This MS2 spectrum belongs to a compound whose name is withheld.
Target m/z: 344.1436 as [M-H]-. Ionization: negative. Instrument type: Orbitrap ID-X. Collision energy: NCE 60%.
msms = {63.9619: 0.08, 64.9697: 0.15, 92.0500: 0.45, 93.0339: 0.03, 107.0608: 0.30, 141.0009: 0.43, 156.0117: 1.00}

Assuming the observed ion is [M-H]-, M is 344.1436 + 1.0073 = 345.1509 Da.
5 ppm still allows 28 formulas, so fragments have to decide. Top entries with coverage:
C18H23N3O2S -0.6 ppm, 100%
C9H25FN7O2PS -1.0 ppm, 100%
C13H24ClN7S +1.8 ppm, 90%
C15H24FN3O3S -4.0 ppm, 100%
Equal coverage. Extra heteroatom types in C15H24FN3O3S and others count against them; C18H23N3O2S stands (-0.6 ppm, RDBE 9).
Assigned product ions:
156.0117 C6H6NO2S-, loss of C12H16N2
141.0009 C6H5O2S-, loss of C12H17N3
107.0608 C6H7N2-, loss of C12H15NO2S
92.0500 C6H6N-, loss of C12H16N2O2S
64.9697 HO2S-, loss of C18H21N3
Fragment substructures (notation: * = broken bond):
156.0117 *NS(=O)(=O)c1ccccc1
141.0009 *S(=O)(=O)c1ccccc1
107.0608 *N(*)c1ccnc(C)c1
92.0500 *c1ccnc(C)c1
These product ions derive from Cc1cc(N2CCC(CNS(=O)(=O)c3ccccc3)CC2)ccn1, molecular formula C18H23N3O2S.
